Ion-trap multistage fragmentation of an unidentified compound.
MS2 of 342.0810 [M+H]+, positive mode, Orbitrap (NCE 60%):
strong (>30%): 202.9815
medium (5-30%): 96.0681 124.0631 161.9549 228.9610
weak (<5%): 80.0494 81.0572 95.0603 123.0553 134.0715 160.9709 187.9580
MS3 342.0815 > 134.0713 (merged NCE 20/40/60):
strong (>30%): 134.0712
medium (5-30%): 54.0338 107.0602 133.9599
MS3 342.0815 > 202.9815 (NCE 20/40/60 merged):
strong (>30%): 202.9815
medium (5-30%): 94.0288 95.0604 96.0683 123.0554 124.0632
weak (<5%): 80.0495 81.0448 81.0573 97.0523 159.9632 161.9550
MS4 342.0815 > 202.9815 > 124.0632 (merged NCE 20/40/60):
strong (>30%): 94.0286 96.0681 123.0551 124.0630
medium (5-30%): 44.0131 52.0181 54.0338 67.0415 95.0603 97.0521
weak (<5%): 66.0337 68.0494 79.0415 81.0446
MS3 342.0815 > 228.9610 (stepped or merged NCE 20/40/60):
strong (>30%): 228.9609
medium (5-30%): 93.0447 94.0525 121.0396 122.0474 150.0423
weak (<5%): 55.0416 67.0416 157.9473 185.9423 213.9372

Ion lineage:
C14H21BrN3O2+ -(C7H13BrO2)-> C7H8N3+
C14H21BrN3O2+ -(C8H13NO)-> C6H8BrN2O+ -(Br)-> C6H8N2O+
C14H21BrN3O2+ -(C7H15N)-> C7H6BrN2O2+
Q: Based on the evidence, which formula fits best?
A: C14H20BrN3O2
Q: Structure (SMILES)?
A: CC(C)C1(CNC(=O)Nc2cc(=O)n(C)cc2Br)CC1
